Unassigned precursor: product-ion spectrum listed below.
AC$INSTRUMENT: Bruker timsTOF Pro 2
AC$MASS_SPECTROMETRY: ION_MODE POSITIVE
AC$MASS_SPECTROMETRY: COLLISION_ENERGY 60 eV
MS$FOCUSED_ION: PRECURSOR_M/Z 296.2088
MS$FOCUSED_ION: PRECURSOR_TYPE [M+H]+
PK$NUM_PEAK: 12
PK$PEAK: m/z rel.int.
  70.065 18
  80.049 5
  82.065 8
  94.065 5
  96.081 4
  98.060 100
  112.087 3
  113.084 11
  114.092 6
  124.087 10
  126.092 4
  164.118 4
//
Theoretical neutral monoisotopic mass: 295.2008
What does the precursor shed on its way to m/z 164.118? C5H12N2O2
Substructure-indicative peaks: 70.065 = pyrrolinium (proline/pyrrolidine immonium)
Empirical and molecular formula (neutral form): C14H25N5O2
Contained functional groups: amide, methoxy, tertiary amine, pyrrolidine
Top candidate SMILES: CNC(=O)C1(COC)CCCN1Cc1n[nH]c(C(C)C)n1
Putative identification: 2-(methoxymethyl)-N-methyl-1-{[5-(propan-2-yl)-1H-1,2,4-triazol-3-yl]methyl}pyrrolidine-2-carboxamide
